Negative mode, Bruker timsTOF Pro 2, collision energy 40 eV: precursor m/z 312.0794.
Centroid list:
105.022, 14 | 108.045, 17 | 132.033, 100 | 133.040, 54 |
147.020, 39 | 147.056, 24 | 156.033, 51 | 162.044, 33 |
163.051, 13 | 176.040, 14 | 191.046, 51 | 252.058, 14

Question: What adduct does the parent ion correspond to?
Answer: [M-H]-
Question: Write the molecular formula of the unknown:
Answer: C16H12FN3O3
Question: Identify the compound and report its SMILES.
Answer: Cn1ccc(C(=O)Nc2cc(-c3ccccc3F)no2)cc1=O
